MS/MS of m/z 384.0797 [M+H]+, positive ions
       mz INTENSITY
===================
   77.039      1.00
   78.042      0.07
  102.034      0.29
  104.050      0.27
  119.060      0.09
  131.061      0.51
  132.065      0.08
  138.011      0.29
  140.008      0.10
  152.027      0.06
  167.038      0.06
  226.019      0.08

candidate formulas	C17H14ClN7S (+1.1 ppm), C17H16F3N3S2 (-3.5 ppm), C14H12ClF2N7O2 (+4.0 ppm), C11H16ClF2N7O2S (-4.8 ppm), C14H20ClFNO6P (+6.1 ppm); 169 CHNOPSFCl formulas within 10 ppm
formula	C17H14ClN7S
precursor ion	C17H15ClN7S+
smiles	c1(CSc2nnc(-c3ccccc3Cl)n2C)nnnn1-c1ccccc1
instrument	Bruker timsTOF Pro 2
collision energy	60 eV
ccs	190.6
